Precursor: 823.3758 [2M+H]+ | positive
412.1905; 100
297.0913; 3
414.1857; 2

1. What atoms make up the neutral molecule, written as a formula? C19H29N3O5S
2. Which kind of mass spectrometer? Bruker timsTOF Pro 2
3. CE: 40 eV
4. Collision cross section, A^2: 291.4
